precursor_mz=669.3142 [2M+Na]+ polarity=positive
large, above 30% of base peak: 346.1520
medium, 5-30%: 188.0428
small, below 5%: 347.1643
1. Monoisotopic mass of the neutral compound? 323.1634
2. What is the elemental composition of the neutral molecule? C19H21N3O2
3. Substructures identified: amide, methoxy, benzene ring
4. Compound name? 2-(6-methoxypyridazine-3-carbonyl)-1-phenyl-2-azaspiro[3.4]octane
5. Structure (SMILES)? COc1ccc(C(=O)N2CC3(CCCC3)C2c2ccccc2)nn1
6. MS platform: Bruker timsTOF Pro 2
7. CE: 40 eV
8. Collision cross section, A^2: 265.6
